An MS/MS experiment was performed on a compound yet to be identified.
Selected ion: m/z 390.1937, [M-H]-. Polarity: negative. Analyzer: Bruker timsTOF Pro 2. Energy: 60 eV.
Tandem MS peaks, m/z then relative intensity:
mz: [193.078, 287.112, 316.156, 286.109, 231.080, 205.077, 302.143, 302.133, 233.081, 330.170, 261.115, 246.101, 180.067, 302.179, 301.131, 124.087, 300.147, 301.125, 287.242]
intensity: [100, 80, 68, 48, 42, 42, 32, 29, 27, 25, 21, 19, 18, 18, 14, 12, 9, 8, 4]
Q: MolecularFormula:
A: C22H25N5O2
Q: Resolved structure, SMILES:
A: CCN1CC(=Cc2cnc(N(C)C)n2C)c2nc3ccccc3c(C(=O)O)c2C1
